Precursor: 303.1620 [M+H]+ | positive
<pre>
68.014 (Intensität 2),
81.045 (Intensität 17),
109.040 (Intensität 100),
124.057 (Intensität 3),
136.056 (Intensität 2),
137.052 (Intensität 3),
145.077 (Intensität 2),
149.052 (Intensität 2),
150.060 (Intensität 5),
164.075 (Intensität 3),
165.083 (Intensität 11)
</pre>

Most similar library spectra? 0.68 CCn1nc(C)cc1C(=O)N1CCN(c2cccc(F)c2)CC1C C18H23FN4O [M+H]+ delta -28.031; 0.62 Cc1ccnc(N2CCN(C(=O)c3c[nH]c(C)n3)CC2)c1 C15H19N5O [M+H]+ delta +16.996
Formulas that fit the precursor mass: C16H19FN4O (+1.4 ppm), C17H28Cl2 (-6.9 ppm), C9H24FN4O4P (+9.3 ppm), C18H22O4 (+9.6 ppm); 25 CHNOPSFCl formulas within 10 ppm
Which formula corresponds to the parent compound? C16H19FN4O
Major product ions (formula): 165.083 C9H10FN2+; 164.075 C9H9FN2+; 150.060 C8H7FN2+; 109.040 C5H5N2O+; 81.045 C4H5N2+
The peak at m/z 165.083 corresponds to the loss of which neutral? C7H10N2O
Groups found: amide; aniline nitrogen; benzene ring; imidazole; aryl fluoride
SMILES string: CCCN1CCN(C(=O)c2cn(C)cn2)c2ccc(F)cc21
What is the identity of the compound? 6-fluoro-1-(1-methyl-1H-imidazole-4-carbonyl)-4-propyl-1,2,3,4-tetrahydroquinoxaline
Instrument: Bruker timsTOF Pro 2
CE: 60 eV
CCS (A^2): 172.1
